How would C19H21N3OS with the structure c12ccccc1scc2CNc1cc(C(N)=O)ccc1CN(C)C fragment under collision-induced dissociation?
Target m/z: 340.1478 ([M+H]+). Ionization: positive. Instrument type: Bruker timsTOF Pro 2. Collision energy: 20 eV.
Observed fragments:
strong (>30%): 161.0715 [C9H9N2O+] 252.0851 [C16H14NS+] 295.0905 [C17H15N2OS+]
medium (5-30%): 118.0658 [C8H8N+] 147.0268 [C9H7S+]
weak (<5%): 135.0269 [C8H7S+] 278.0639 [C17H12NOS+]
CCS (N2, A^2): 175.4
